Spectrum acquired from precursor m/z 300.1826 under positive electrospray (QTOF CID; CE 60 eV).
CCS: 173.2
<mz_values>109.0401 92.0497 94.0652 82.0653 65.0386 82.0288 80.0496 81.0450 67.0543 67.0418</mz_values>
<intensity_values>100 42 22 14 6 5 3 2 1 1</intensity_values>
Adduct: [M+H]+
Formula: C16H21N5O
Smiles: Cn1cc(C(=O)NC2CCN(Cc3cccnc3)CC2)cn1
